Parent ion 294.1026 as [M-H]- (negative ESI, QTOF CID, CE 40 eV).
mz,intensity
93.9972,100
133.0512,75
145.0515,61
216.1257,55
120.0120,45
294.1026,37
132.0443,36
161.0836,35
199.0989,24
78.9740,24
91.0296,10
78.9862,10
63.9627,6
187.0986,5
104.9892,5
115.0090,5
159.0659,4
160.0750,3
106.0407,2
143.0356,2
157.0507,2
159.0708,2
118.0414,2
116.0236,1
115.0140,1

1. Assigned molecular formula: C12H17N5O2S
2. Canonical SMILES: CS(=O)(=O)NC1CCN(c2ncnc3[nH]ccc23)CC1
